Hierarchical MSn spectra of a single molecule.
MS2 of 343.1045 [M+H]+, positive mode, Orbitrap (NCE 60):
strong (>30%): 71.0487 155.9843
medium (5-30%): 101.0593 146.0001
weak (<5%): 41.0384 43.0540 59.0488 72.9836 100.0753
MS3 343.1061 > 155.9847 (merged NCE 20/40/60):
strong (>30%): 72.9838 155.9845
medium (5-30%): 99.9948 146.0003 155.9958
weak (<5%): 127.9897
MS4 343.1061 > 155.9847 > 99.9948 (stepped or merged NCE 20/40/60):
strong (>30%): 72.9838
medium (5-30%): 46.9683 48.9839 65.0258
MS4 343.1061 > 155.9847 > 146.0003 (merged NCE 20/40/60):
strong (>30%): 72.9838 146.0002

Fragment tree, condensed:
C15H20ClN2O5+ -(C9H17NO3)-> C6H3ClNO2+ -(C2O2)-> C4H3ClN+
{"formula": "C15H19ClN2O5", "smiles": "c1nc(OC2CCOC2)c(Cl)cc1C(=O)NCCCC(=O)OC"}
